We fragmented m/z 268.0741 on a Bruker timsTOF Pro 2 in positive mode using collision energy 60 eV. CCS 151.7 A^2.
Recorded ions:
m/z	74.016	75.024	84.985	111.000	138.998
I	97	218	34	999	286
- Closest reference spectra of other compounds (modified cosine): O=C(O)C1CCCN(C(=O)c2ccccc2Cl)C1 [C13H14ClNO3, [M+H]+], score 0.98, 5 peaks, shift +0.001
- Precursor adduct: [M+H]+
- Which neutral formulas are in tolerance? C13H14ClNO3 (+2.3 ppm), C12H14NO4P (+2.9 ppm), C11H13N3O3S (-3.5 ppm), C11H11ClFN5 (-7.0 ppm), C12H11F2N3S (+9.9 ppm); 28 CHNOPSFCl formulas within 10 ppm
- Elemental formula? C13H14ClNO3
- Key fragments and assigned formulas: 111.000 C6H4Cl+, 75.024 C6H3+, 74.016 C6H2+
- List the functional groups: carboxylic acid; amide; benzene ring; aryl chloride
- Can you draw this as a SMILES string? O=C(NC1(C(=O)O)CCCC1)c1ccccc1Cl
